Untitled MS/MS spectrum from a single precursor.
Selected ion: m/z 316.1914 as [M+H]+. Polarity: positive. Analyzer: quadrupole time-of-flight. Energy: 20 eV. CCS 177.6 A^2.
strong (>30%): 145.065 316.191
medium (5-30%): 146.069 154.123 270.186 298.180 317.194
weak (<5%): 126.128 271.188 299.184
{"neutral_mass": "315.1834", "precursor_ion": "C19H26NO3+", "formula": "C19H25NO3", "rdbe": "8", "smiles": "CC(C)(C(=O)O)C1CCCN(C(=O)c2cccc(C3CC3)c2)C1"}
